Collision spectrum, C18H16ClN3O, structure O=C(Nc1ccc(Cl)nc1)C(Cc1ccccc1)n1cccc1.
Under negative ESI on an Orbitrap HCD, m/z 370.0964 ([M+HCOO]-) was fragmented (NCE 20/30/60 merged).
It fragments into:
peak 66.034 / 268
peak 117.009 / 41
peak 127.006 / 333
peak 151.006 / 37
peak 152.985 / 46
peak 179.001 / 35
peak 257.048 / 999
peak 324.091 / 329
